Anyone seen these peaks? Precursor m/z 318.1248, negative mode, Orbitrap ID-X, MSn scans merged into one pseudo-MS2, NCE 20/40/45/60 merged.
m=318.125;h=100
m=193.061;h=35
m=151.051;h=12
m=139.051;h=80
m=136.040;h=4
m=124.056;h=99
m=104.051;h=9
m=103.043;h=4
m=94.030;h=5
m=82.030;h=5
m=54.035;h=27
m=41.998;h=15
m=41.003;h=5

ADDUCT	[M-H]-
FORMULA	C16H18FN3O3
FRAGMENTS	193.061 C9H9N2O3-; 139.051 C6H7N2O2-; 124.056 C7H7FN-; 54.035 C3H4N-; 41.998 CNO-
SMILES	Cc1ccc(NC(=O)CCc2c(C)[nH]c(=O)n(C)c2=O)cc1F
